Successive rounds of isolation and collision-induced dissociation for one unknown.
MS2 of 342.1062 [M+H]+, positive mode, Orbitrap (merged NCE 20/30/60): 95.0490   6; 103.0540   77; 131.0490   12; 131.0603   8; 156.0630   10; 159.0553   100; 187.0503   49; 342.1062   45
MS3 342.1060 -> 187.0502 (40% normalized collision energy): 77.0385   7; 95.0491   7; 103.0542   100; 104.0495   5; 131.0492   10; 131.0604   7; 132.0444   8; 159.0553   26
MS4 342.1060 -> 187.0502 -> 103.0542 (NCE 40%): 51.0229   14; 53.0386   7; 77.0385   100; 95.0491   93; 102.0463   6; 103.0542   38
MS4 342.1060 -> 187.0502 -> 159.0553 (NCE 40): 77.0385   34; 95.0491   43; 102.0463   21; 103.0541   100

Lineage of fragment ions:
C15H15F3N3O3+ -(C5H8F3NO)-> C10H7N2O2+ -(CO)-> C9H7N2O+
Formula: C15H14F3N3O3. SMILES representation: O=C(Cc1n[nH]c(=O)c2ccccc12)N1CCOC(C(F)(F)F)C1.
